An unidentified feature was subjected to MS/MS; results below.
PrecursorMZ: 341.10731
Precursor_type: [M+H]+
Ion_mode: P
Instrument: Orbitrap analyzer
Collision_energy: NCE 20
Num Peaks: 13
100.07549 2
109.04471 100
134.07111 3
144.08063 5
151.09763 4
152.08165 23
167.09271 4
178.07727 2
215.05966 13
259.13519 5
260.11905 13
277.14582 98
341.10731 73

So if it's [M+H]+, the molecule itself is 341.10731 - 1.0073 = 340.1000 Da.
Formula: C14H17FN4O3S, -1.5 ppm, RDBE 8 (one of 42 candidates at 5 ppm).
Key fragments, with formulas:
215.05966 C7H11N4O2S+, loss of C7H7FO
167.09271 C7H11N4O+, loss of C7H7FO2S
152.08165 C7H10N3O+, loss of C7H8FNO2S
151.09763 C7H11N4+, loss of C7H7FO3S
134.07111 C7H8N3+, loss of C7H10FNO3S
109.04471 C7H6F+, loss of C7H12N4O3S; fluorobenzyl
Fragment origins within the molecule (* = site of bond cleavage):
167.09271 *NCC1CCC(c2ncn[nH]2)O1
152.08165 *CC1CCC(c2ncn[nH]2)O1
109.04471 *Cc1ccccc1F
The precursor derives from 1-(2-fluorophenyl)-N-{[(2R,5S)-5-(1H-1,2,4-triazol-5-yl)oxolan-2-yl]methyl}methanesulfonamide (C14H17FN4O3S), SMILES O=S(=O)(Cc1ccccc1F)NCC1CCC(c2ncn[nH]2)O1.
